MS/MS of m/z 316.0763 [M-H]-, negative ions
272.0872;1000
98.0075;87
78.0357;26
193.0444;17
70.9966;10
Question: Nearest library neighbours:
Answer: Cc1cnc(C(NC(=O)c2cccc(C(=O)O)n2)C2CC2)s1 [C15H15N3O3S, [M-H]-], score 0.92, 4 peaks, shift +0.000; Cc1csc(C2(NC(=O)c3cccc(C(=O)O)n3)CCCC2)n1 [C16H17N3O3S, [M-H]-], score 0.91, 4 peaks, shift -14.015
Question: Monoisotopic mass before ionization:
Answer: 317.0834
Question: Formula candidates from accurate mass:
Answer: C15H15N3O3S (+0.5 ppm), C9H21Cl2N5OS (-2.6 ppm), C10H22Cl2N3O2P (+2.9 ppm), C9H18Cl2FN5O2 (+4.5 ppm), C12H13F6NO2 (-4.6 ppm); 60 CHNOPSFCl formulas within 10 ppm
Question: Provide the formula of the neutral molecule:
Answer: C15H15N3O3S
Question: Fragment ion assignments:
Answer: 272.0872 C14H14N3OS-, 98.0075 C4H4NS-
Question: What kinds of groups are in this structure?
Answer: carboxylic acid; amide; pyridine; thiazole
Question: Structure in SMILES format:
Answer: Cc1csc(C(NC(=O)c2cccc(C(=O)O)n2)C2CC2)n1
Question: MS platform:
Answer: Bruker timsTOF Pro 2
Question: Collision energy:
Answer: 20/40/60 eV combined
Question: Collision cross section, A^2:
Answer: 184.7
